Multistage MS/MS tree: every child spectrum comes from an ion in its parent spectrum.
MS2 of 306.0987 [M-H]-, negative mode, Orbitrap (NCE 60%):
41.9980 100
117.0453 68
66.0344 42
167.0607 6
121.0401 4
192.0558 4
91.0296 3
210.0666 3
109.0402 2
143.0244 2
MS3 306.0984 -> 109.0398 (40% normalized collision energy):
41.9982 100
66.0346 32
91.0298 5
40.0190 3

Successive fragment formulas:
C16H12N5O2- -(C11H7N3O)-> C5H5N2O-
Based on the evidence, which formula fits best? C16H13N5O2. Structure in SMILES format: Cc1nc(Cn2cccc2C(=O)Nc2cccc(C#N)c2)no1.
